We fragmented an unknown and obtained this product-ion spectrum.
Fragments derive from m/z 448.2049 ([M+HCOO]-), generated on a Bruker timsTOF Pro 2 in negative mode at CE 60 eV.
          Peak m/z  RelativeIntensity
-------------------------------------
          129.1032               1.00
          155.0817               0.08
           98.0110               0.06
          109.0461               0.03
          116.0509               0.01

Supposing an [M+HCOO]- ion, M works out to 448.2049 - 44.9982 = 403.2067 Da.
We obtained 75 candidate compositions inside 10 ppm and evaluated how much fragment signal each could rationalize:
C22H27F2N3O2 -1.1 ppm, 100%
C25H29N3S -3.8 ppm, 100%
C20H26F5N3 +5.0 ppm, 100%
Candidates C22H27F2N3O2 and C25H29N3S explain the spectrum equally; C22H27F2N3O2 is correct (-1.1 ppm, RDBE 10).
Interpreting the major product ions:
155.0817 C7H11N2O2-, loss of C16H17F2NO2
129.1032 C6H13N2O-, loss of C17H15F2NO3
98.0110 C3H2N2O2-, loss of C20H26F2NO2
Best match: CC(C)(C)C(NC(=O)NC(Cc1ccccc1F)Cc1ccccc1F)C(N)=O [C22H27F2N3O2]
